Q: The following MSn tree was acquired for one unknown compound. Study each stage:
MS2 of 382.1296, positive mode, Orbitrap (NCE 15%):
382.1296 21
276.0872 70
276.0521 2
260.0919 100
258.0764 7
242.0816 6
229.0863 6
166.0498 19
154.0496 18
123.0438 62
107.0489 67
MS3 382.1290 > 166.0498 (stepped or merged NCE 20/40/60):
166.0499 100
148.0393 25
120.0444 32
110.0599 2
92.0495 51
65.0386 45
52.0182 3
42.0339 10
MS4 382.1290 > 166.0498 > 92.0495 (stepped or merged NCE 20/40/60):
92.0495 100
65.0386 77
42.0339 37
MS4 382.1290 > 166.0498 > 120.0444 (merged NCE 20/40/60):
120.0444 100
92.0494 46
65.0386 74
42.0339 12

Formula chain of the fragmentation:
C21H20NO6+ -(C13H12O3)-> C8H8NO3+ -(C2H2O3)-> C6H6N+
C21H20NO6+ -(C13H12O3)-> C8H8NO3+ -(CH2O2)-> C7H6NO+
{"adduct": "[M+H]+", "formula": "C21H19NO6", "smiles": "O=C(O)c1cc(N(Cc2ccccc2O)Cc2cc(O)ccc2O)ccc1O", "name": "Lavendustin A"}
